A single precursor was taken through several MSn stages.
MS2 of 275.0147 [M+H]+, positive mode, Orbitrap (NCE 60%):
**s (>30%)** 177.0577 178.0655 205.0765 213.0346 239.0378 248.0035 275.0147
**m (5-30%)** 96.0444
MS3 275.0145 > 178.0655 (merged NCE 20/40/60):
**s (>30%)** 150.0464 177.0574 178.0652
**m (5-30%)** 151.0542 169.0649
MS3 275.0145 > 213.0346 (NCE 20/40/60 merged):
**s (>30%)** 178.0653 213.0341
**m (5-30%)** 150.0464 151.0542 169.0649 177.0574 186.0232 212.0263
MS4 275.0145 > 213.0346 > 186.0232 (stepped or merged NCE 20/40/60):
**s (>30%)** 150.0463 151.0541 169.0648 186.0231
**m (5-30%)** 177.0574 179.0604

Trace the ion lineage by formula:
C14H9Cl2N2+ -(CHCl2N)-> C13H8N+
C14H9Cl2N2+ -(CHClN)-> C13H8ClN+ -(CHN)-> C12H7Cl+
Empirical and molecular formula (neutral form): C14H8Cl2N2
Proposed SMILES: N#CC(=Cc1cc(Cl)cc(Cl)c1)c1cccnc1
